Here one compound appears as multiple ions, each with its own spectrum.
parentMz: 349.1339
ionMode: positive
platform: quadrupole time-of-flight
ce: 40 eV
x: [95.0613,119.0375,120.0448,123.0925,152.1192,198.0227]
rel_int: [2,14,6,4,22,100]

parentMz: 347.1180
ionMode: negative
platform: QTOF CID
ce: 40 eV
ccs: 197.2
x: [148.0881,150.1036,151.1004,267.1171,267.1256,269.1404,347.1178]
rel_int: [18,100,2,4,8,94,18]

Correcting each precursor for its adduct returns 348.1266 from 349.1339 as [M+H]+, 348.1253 from 347.1180 as [M-H]-.
MolecularFormula: C16H20N4O3S. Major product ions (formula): from the [M+H]+ precursor, 198.0227 C8H8NO3S+, 152.1192 C8H14N3+, 123.0925 C7H11N2+, 120.0448 C7H6NO+. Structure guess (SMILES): CS(=O)(=O)Nc1ccc(C(=O)N2CCCC(c3ncc[nH]3)C2)cc1. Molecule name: N-{4-[3-(1H-imidazol-2-yl)piperidine-1-carbonyl]phenyl}methanesulfonamide.
